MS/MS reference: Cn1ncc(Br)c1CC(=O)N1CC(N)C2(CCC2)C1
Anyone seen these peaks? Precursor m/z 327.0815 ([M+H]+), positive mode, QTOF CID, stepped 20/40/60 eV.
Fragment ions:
{110.097, 100}, {172.972, 51}, {327.082, 34}, {310.055, 21}, {200.967, 12}
{81.071, 11}, {93.071, 10}, {77.039, 6}, {122.048, 6}, {91.055, 6}
{79.055, 5}, {94.053, 4}
CCS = 170.7
